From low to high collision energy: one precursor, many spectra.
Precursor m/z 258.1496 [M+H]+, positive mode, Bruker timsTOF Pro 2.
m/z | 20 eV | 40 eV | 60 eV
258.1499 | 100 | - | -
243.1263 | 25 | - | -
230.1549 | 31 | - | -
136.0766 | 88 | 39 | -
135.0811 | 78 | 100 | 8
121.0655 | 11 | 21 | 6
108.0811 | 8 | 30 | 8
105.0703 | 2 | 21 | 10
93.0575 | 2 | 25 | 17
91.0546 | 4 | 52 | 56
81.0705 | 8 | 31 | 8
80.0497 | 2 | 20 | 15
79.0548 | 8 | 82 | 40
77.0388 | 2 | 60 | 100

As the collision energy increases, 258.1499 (C16H20NO2+) gives way to 77.0388 (C6H5+) as the dominant ion.
{"fragments": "243.1263 C15H17NO2+; 230.1549 C15H20NO+; 136.0766 C8H10NO+; 135.0811 C9H11O+; 121.0655 C8H9O+; 108.0811 C7H10N+; 105.0703 C8H9+; 93.0575 C6H7N+", "formula": "C16H19NO2", "smiles": "Cc1cc(C)cc(OCc2noc3c2CCCC3)c1"}
